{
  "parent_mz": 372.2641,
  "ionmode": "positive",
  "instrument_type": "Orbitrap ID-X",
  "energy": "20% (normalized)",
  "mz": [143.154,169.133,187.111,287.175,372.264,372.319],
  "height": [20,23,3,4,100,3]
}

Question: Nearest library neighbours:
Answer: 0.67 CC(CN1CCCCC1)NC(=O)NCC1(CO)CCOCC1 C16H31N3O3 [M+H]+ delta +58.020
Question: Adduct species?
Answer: [M+H]+
Question: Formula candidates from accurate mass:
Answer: C19H37ClF3N (+0.4 ppm), C22H33N3O2 (-1.2 ppm), C15H30FN9O (+2.9 ppm); 11 CHNOPSFCl formulas within 5 ppm
Question: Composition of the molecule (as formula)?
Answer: C22H33N3O2
Question: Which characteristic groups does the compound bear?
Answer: tertiary amine, urea, benzene ring, piperidine
Question: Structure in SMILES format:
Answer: CC(CN1CCCCC1)NC(=O)NC1c2ccccc2CC12CCOCC2
